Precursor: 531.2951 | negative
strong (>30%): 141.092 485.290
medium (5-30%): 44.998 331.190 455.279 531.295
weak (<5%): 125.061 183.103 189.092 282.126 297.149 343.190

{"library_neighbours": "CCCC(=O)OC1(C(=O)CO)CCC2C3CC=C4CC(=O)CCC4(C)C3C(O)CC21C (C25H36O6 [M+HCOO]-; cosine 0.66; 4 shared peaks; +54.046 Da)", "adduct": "[M+HCOO]-", "formula": "C29H42O6", "precursor_ion": "C30H43O8-", "fragments": "485.290 C29H41O6-; 141.092 C8H13O2-; 44.998 CHO2-", "groups": "ester, ketone, alcohol, steroid-type tetracycle", "smiles": "CC12CCC(=O)C=C1CCC1C2C(O)CC2(C)C1CCC2(O)C(=O)COC(=O)CCC1CCCC1", "name": "Hydrocortisone cypionate", "instrument": "Orbitrap ID-X", "collision_energy": "NCE 15/20/60 merged"}
